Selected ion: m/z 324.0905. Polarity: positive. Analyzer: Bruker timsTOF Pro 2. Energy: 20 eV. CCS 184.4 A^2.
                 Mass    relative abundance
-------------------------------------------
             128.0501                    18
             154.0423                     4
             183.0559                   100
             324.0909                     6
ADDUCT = [M+H]+
FORMULA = C18H14ClN3O
SMILES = Cc1ccc(NCc2ncc(-c3ccc(C#N)cc3)o2)c(Cl)c1
NAME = 4-(2-{[(2-chloro-4-methylphenyl)amino]methyl}-1,3-oxazol-5-yl)benzonitrile
